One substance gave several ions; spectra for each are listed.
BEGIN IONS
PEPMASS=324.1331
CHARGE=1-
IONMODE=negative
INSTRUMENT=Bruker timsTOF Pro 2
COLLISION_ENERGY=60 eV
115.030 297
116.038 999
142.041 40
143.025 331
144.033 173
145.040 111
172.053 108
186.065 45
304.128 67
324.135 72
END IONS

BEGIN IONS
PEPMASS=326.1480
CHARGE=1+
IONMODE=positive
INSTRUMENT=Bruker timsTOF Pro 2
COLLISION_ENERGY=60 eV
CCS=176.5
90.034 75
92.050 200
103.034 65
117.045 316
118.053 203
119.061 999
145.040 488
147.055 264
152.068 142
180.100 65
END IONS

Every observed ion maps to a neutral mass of 325.1404 from 324.1331 as [M-H]-, 325.1407 from 326.1480 as [M+H]+.
Formula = C16H18F3N3O
Fragments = from the [M-H]- precursor, 145.040 C8H5N2O-, 144.033 C8H4N2O-, 143.025 C8H3N2O-, 116.038 C7H4N2-, 115.030 C7H3N2-
Smiles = CC1(C)CN(C(=O)c2c[nH]c3ncccc23)CCC1C(F)(F)F
